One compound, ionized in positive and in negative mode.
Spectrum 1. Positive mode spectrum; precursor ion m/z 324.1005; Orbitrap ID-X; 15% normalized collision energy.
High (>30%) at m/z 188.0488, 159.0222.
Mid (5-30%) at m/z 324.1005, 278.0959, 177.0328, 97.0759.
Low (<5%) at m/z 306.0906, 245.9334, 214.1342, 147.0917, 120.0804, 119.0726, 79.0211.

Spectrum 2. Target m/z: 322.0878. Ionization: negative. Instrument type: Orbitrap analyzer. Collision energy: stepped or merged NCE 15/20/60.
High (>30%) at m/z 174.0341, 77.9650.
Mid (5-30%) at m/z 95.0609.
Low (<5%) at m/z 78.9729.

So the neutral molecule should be 323.0932 from 324.1005 as [M+H]+, 323.0951 from 322.0878 as [M-H]-.
Formula	C14H17N3O4S
Fragments	from the [M+H]+ precursor, 306.0906 C14H16N3O3S+; 278.0959 C13H16N3O2S+; 188.0488 C6H10N3O2S+; 159.0222 C5H7N2O2S+; 97.0759 C5H9N2+
Smiles	Cc1c(S(=O)(=O)NCC(C(=O)O)c2ccccc2)cnn1C
